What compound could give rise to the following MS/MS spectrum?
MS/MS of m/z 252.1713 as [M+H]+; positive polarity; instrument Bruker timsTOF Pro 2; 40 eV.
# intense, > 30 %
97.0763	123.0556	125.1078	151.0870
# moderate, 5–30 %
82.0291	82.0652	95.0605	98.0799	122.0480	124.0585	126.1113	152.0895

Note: [M+H]+ assumed; M = 252.1713 - 1.0073 = 251.1640 Da.
10 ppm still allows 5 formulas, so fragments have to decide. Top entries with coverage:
C10H22FN3O3 -2.0 ppm, 0%
C13H21N3O2 +2.6 ppm, 93%
C8H22ClN7 +6.0 ppm, 42%
C13H21N3O2 was retained as the molecular formula: +2.6 ppm, RDBE 5, best fragment agreement.
What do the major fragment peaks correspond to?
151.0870 C8H11N2O+, loss of C5H11NO
125.1078 C7H13N2+, loss of C6H9NO2
123.0556 C6H7N2O+, loss of C7H15NO
122.0480 C6H6N2O+, loss of C7H16NO
97.0763 C5H9N2+, loss of C8H13NO2
Answer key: 1-ethyl-3,5-dimethyl-N-[(oxolan-2-yl)methyl]-1H-pyrazole-4-carboxamide (C13H21N3O2); SMILES O=C(NCC1CCCO1)c1c(C)nn(CC)c1C
